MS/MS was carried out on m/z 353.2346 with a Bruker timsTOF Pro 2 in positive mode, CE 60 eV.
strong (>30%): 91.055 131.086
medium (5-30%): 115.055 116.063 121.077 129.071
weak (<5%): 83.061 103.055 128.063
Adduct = [M+H]+
Formula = C21H28N4O
Smiles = CCN1C(=O)CC(CNCC(C)=Cc2ccccc2)C1c1nccn1C
